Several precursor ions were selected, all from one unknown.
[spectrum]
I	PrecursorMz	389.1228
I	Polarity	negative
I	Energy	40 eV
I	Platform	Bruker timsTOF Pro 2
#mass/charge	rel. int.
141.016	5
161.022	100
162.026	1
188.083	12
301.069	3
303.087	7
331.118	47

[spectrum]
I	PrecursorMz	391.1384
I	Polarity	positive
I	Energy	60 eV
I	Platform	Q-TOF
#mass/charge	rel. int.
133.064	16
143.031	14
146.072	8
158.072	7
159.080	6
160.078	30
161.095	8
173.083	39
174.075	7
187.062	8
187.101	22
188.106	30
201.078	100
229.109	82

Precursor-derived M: 390.1301 from 389.1228 as [M-H]-; 390.1311 from 391.1384 as [M+H]+.
Q: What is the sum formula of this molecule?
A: C19H17F3N4O2
Q: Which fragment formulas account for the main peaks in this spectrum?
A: from the [M+H]+ precursor, 187.062 C9H7N4O+, 143.031 C7H5F2O+
Q: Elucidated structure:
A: CCn1cnnc1-c1cccc(NC(=O)COc2cccc(C(F)(F)F)c2)c1
